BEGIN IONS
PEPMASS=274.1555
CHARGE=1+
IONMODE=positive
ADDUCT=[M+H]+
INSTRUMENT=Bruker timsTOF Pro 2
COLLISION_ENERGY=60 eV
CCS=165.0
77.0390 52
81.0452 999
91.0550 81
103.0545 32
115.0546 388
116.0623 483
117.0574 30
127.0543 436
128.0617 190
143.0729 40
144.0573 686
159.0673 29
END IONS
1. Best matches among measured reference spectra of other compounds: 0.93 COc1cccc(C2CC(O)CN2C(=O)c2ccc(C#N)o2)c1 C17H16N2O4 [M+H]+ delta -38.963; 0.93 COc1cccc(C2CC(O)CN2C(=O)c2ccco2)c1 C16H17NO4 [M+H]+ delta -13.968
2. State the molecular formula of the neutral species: C15H19N3O2
3. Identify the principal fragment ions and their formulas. 143.0729 C10H9N+, 128.0617 C10H8+, 127.0543 C10H7+, 116.0623 C9H8+, 115.0546 C9H7+, 91.0550 C7H7+, 81.0452 C4H5N2+, 77.0390 C6H5+
4. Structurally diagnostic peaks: 91.0550 = benzyl/tropylium; 77.0390 = phenyl
5. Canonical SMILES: COc1cccc(C2CC(O)CN2Cc2c[nH]cn2)c1
